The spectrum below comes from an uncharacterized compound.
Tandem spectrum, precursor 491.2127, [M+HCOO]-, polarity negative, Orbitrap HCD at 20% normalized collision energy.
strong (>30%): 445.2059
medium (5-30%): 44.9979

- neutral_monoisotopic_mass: 446.2152
- What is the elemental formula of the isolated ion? C22H35O12-
- For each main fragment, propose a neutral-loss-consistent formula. 445.2059 C21H33O10-; 44.9979 CHO2-
- Label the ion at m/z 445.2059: C21H33O10-
- Detected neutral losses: CH2O2 (formic acid from the adduct) to 445.2059
- Molecular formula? C21H34O10
- Calc. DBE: 5
- Into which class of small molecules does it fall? Prenol lipids / Terpene glycosides
- Classification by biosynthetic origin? Terpenoids; Monoterpenoids; Pinane monoterpenoids
- Which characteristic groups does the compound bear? alcohol, glycoside
- Structure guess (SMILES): CC1(C)C2CC=C(COC3OC(COC4OCC(O)C(O)C4O)C(O)C(O)C3O)C1C2
- What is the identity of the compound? [(1S,5R)-6,6-Dimethylbicyclo[3.1.1]hept-2-en-2-yl]methyl 6-O-alpha-L-arabinopyranosyl-beta-D-glucopyranoside
- Organisms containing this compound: Rhodiola sacra, Rhodiola chrysanthemifolia, Rhodiola sachalinensis, among others
